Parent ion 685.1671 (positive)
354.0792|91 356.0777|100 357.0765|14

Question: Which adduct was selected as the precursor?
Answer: [2M+Na]+
Question: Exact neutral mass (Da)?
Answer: 331.0895
Question: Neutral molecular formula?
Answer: C13H22BrN3O2
Question: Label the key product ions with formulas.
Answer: 354.0792 C13H22BrN3NaO2+
Question: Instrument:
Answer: Bruker timsTOF Pro 2
Question: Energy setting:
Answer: 40 eV
Question: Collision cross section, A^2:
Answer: 234.3
